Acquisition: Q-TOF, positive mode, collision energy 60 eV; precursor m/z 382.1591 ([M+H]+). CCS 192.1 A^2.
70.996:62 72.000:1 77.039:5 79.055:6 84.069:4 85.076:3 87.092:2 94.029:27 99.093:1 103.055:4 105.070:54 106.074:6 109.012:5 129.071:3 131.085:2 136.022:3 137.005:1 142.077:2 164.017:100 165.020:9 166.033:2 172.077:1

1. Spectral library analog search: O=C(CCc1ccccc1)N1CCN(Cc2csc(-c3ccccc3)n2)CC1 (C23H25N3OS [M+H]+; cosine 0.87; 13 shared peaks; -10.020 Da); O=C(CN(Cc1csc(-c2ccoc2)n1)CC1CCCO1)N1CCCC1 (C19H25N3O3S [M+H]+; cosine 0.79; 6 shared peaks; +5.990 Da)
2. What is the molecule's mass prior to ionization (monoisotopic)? 381.1511
3. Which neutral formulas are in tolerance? C21H20F5N (+0.6 ppm), C21H23N3O2S (+1.9 ppm), C14H25F5NO3P (+6.8 ppm); 92 CHNOPSFCl formulas within 10 ppm
4. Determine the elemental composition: C21H23N3O2S
5. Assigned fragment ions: 164.017 C8H6NOS+, 105.070 C8H9+, 103.055 C8H7+, 94.029 C5H4NO+, 85.076 C4H9N2+, 84.069 C4H8N2+, 79.055 C6H7+, 77.039 C6H5+
6. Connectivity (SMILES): C1CN(Cc2csc(-c3ccoc3)n2)CCN1C(=O)Cc1ccccc1C
